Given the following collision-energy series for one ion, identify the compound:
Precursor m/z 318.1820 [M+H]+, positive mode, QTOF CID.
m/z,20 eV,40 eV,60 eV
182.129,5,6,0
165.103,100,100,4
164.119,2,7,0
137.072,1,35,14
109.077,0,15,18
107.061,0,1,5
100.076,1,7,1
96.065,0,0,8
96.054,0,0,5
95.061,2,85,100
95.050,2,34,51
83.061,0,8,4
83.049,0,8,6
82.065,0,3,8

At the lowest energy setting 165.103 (C9H13N2O+) is the base peak; at the highest, 95.061 (C5H7N2+) is.
formula: C17H23N3O3
smiles: Cc1ccc(CCC(=O)NC2CCCOC2c2cnn(C)c2)o1
